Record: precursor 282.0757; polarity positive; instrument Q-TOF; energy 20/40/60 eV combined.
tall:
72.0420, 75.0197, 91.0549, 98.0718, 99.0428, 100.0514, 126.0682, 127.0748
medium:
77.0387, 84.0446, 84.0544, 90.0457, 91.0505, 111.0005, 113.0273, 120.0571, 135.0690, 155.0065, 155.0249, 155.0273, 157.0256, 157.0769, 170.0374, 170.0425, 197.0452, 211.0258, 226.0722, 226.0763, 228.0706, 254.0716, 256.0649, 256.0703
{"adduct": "[M+H]+", "formula": "C11H12ClN5O2", "smiles": "C(C(=O)NCCOc1ccc(Cl)cc1)n1cnnn1", "name": "N-[2-(4-chlorophenoxy)ethyl]-2-(1H-1,2,3,4-tetrazol-1-yl)acetamide"}
